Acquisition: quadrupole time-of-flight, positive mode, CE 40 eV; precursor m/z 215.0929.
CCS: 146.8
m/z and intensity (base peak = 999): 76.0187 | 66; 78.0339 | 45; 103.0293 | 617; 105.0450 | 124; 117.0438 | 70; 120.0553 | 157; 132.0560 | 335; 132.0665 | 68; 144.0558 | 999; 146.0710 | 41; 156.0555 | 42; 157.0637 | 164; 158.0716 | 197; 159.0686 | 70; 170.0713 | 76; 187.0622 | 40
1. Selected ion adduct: [M+H-CH3OH]+
2. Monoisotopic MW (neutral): 246.1117
3. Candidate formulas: C12H14N4O2 (+0.7 ppm), C12H22OS2 (+2.6 ppm), C9H18ClF3N2 (+3.2 ppm), C9H15FN4O3 (-4.0 ppm), C7H14F4N4O (+5.9 ppm); 11 CHNOPSFCl formulas within 10 ppm
4. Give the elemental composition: C12H14N4O2
5. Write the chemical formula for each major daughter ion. 144.0558 C8H6N3+; 132.0560 C7H6N3+; 103.0293 C6H3N2+
6. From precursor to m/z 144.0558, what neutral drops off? C3H5NO
7. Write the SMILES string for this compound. N(c1ncccc1C#N)C1CCN(C(=O)OC)C1
8. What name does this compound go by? methyl 3-[(3-cyanopyridin-2-yl)amino]pyrrolidine-1-carboxylate
